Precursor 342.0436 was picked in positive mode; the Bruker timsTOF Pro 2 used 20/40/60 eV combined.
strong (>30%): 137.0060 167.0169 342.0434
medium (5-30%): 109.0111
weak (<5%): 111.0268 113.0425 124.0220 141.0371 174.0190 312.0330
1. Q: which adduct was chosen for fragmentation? [M+H]+
2. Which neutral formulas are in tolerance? C15H5F2N5O3 (+0.8 ppm), C10H8F5N5OS (-1.9 ppm), C20H8ClN3O (+2.2 ppm), C15H13F2NO2S2 (+2.2 ppm), C11H14Cl2F5NO (-2.7 ppm); 107 CHNOPSFCl formulas within 10 ppm
3. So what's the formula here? C15H13F2NO2S2
4. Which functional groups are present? amide, thioether, benzene ring, thiophene
5. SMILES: c1c(C(=O)Nc2ccc(SC(F)F)cc2)sc2c1COCC2
